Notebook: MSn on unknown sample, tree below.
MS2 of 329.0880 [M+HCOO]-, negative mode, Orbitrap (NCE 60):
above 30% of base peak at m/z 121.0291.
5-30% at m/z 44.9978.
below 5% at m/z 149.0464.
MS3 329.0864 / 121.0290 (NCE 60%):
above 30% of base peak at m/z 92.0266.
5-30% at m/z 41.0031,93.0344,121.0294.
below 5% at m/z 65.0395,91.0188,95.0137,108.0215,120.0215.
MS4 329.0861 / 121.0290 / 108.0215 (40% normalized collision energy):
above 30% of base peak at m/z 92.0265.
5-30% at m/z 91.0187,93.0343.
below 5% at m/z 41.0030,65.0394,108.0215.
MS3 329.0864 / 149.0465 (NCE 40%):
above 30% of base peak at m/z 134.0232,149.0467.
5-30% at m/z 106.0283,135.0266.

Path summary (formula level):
C14H17O9-, minus C7H12O7 gives C7H5O2-, minus CH gives C6H4O2-
C14H17O9-, minus C9H8O4 gives C5H9O5-
Formula: C13H16O7
Class: Carbohydrates and carbohydrate conjugates
Name: Helicide
Smiles: O=Cc1ccc(OC2OC(CO)C(O)C(O)C2O)cc1
